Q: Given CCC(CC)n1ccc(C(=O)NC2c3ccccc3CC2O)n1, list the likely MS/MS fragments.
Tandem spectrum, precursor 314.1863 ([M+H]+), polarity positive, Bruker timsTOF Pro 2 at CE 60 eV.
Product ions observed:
[77.039, 12] = C6H5+;[79.055, 12] = C6H7+;[91.055, 5] = C7H7+;[95.024, 100] = C4H3N2O+;[103.055, 14] = C8H7+;[105.071, 31] = C8H9+;[115.055, 12] = C9H7+;[133.066, 14] = C9H9O+
Ion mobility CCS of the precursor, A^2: 179.2
